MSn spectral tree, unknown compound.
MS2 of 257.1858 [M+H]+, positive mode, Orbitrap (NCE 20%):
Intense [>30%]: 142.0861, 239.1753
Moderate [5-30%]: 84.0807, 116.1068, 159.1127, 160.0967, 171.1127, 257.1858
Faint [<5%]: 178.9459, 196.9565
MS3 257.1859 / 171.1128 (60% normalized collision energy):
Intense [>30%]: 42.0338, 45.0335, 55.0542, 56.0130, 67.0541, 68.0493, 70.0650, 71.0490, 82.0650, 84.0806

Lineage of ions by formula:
C13H25N2O3+, minus C5H10O gives C8H15N2O2+
1. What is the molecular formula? C13H24N2O3
2. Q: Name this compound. N-[2-(1-hydroxycyclobutyl)ethyl]-3-methoxypiperidine-1-carboxamide
3. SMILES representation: COC1CCCN(C(=O)NCCC2(O)CCC2)C1
